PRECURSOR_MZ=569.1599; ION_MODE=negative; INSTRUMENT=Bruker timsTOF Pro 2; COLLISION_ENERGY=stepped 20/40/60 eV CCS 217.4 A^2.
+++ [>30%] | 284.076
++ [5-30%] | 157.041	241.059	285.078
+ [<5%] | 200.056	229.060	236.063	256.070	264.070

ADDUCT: [2M-H]-
FORMULA: C11H10F3N5O
GROUPS: amide; benzene ring; trifluoromethyl
SMILES: O=C(CC(F)(F)F)Nc1ccc(Cc2nnn[nH]2)cc1
